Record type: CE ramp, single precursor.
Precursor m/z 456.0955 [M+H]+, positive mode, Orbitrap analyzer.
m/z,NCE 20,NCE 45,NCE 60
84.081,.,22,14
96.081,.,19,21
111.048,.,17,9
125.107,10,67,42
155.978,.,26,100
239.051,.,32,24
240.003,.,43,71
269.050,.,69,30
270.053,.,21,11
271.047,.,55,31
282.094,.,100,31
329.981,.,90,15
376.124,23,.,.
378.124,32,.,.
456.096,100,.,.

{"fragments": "329.981 C13H7ClF2NO3S+; 125.107 C7H13N2+; 96.081 C6H10N+; 84.081 C5H10N+", "formula": "C20H20ClF2N3O3S", "class": "Benzenoids > Benzene and substituted derivatives > Sulfanilides", "smiles": "O=C(c1cc(S(=O)(=O)Nc2ccccc2F)c(F)cc1Cl)N1CCN2CCCC2C1"}
